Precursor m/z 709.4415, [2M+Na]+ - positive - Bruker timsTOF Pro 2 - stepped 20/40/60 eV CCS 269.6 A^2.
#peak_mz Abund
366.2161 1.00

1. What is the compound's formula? C20H29N3O2
